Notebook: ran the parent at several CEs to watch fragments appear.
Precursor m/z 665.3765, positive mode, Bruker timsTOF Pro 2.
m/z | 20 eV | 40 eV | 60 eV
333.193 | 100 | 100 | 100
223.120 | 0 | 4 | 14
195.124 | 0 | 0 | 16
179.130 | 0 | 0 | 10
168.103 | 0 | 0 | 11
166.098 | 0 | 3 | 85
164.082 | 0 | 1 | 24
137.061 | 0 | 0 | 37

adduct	[2M+H]+
fragments	333.193 C17H25N4O3+; 223.120 C10H15N4O2+; 195.124 C9H15N4O+; 168.103 C9H14NO2+; 166.098 C8H12N3O+; 164.082 C8H10N3O+; 137.061 C8H9O2+
formula	C17H24N4O3
smiles	CCc1oc(C(=O)N(C)CC2OCCC2c2nc(C)n[nH]2)cc1C
name	5-ethyl-N,4-dimethyl-N-{[(2S,3S)-3-(3-methyl-1H-1,2,4-triazol-5-yl)oxolan-2-yl]methyl}furan-2-carboxamide
